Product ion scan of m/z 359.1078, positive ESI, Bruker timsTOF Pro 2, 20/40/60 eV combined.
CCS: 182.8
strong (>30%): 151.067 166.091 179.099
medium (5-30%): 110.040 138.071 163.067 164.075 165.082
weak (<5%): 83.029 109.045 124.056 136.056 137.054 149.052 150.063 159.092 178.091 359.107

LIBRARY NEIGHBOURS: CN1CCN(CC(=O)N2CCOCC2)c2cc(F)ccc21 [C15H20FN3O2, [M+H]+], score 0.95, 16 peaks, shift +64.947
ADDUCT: [M+H]+
FORMULA: C18H16ClFN4O
PRECURSOR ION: C18H17ClFN4O+
FRAGMENTS: 179.099 C10H12FN2+, 166.091 C9H11FN2+, 164.075 C9H9FN2+, 163.067 C9H8FN2+, 151.067 C8H8FN2+
SMILES: CN1CCN(Cc2nnc(-c3ccccc3Cl)o2)c2ccc(F)cc21
